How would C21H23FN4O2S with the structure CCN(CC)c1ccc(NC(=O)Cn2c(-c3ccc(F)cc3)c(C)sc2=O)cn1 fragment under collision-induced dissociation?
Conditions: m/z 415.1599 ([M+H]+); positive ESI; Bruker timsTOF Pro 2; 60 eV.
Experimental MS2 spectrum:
109.068  3
122.071  10
123.061  8
133.045  12
134.052  6
136.087  11 C7H10N3+
147.026  3
150.103  8 C8H12N3+
152.009  11
162.070  5
166.025  5
167.033  19
178.097  4 C9H12N3O+
194.044  100 C10H9FNS+
196.040  6
222.039  5 C11H9FNOS+
